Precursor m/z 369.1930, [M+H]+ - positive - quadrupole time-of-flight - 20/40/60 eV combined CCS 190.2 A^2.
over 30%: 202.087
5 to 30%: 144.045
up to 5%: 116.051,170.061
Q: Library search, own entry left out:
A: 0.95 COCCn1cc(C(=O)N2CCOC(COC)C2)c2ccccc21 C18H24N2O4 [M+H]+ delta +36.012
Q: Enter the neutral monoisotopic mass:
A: 368.1848
Q: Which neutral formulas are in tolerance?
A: C20H24N4O3 (+2.4 ppm), C12H29ClN8OS (-4.4 ppm), C15H24F4N4O2 (+5.9 ppm); 58 CHNOPSFCl formulas within 10 ppm
Q: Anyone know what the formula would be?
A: C20H24N4O3
Q: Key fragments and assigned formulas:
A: 202.087 C12H12NO2+; 144.045 C9H6NO+
Q: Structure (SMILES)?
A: COCCn1cc(C(=O)NC2(c3noc(C)n3)CCCC2)c2ccccc21
